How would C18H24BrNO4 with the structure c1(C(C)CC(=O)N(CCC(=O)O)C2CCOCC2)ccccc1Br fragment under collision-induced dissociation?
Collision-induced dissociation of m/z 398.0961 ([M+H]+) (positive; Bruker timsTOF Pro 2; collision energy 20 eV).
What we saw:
102.0555 (2), 114.0918 (9), 156.1022 (4), 174.1128 (100), 182.9806 (23), 196.9963 (7), 224.9909 (7), 296.0278 (2), 314.0391 (7), 380.0860 (12), 398.0966 (17)
CCS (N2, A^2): 175.9
